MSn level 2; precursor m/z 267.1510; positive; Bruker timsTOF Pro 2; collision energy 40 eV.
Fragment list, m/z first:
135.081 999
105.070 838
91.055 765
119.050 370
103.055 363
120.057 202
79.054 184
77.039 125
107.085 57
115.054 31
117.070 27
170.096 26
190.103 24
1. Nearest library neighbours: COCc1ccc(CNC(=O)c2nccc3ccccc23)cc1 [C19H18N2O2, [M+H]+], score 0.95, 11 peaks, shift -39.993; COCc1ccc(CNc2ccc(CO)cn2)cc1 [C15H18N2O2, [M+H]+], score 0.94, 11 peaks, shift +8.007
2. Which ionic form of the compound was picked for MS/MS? [M+H]+
3. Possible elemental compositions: C11H20F2N2O3 (-1.8 ppm), C14H19FN2O2 (+2.5 ppm), C12H24FO3P (-3.7 ppm); 12 CHNOPSFCl formulas within 10 ppm
4. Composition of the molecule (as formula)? C14H19FN2O2
5. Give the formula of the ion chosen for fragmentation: C14H20FN2O2+
6. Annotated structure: COCc1ccc(CN2CC(F)CC2C(N)=O)cc1
7. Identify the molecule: (2S,4R)-4-fluoro-1-{[4-(methoxymethyl)phenyl]methyl}pyrrolidine-2-carboxamide
